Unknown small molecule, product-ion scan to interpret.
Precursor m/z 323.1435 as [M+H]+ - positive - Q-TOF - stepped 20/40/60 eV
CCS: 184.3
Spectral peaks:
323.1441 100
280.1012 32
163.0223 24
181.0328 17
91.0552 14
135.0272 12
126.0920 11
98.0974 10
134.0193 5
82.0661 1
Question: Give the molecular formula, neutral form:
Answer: C16H22N2O3S
Question: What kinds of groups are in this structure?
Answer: amide; secondary amine; benzene ring; piperidine
Question: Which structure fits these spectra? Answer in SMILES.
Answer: CC1NCCCC1C(=O)NCc1ccc2c(c1)CCS2(=O)=O
